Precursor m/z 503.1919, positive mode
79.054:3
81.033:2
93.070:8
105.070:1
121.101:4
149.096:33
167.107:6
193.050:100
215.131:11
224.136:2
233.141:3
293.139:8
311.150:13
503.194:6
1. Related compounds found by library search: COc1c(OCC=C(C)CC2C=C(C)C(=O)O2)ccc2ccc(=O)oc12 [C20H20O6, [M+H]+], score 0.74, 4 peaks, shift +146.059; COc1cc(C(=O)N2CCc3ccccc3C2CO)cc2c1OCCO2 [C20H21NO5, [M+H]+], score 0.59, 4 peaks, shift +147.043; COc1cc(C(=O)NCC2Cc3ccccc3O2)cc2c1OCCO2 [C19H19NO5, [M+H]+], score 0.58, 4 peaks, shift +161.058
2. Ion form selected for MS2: [M+H-H2O]+
3. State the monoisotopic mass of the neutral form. 520.1945
4. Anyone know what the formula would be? C26H32O11
5. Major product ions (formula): 311.150 C16H23O6+; 293.139 C16H21O5+; 193.050 C10H9O4+; 149.096 C10H13O+; 93.070 C7H9+
6. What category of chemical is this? Lipids and lipid-like molecules > Saccharolipids
7. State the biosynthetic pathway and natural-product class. Polyketides; Chromanes; Chromones
8. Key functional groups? ester, phenol, alcohol, glycoside, benzene ring
9. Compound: cypellocarpin C
10. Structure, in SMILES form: Cc1cc(=O)c2c(O)cc(OC3OC(COC(=O)C4=CCC(C(C)(C)O)CC4)C(O)C(O)C3O)cc2o1
11. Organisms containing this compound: Eucalyptus cypellocarpa, Eucalyptus camaldulensis, among others
12. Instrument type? Orbitrap ID-X
13. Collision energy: stepped or merged NCE 15/20/60
